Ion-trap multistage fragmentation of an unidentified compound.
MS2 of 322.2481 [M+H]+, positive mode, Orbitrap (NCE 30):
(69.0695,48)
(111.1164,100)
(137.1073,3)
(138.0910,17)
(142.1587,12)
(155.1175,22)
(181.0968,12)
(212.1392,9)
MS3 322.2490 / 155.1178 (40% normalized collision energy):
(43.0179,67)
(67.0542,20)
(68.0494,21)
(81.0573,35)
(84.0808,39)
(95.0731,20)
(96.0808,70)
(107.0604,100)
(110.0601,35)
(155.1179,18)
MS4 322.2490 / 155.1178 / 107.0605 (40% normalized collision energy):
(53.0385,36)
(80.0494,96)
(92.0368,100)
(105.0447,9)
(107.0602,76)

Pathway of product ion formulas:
C18H32N3O2+, minus C10H17NO gives C8H15N2O+, minus C2H8O gives C6H7N2+
FORMULA: C18H31N3O2
SMILES: Cc1noc(C)c1C(C)CNC(=O)N(C)C1CCC(C)(C)CC1
